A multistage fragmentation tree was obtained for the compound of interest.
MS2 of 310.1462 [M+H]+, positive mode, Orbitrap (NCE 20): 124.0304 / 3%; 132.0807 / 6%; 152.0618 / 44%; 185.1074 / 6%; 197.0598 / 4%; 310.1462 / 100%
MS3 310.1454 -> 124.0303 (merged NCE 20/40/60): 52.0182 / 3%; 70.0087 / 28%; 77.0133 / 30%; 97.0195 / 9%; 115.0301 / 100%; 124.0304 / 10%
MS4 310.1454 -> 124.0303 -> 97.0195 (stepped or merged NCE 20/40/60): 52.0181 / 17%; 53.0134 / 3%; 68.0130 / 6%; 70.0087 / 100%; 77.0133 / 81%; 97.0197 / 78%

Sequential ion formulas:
C17H17FN5+ -(C12H14N2)-> C5H3FN3+ -(CHN)-> C4H2FN2+
- what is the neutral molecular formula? C17H16FN5
- Structure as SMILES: Fc1cnc(N2CC(n3c(C4CC4)nc4ccccc43)C2)nc1
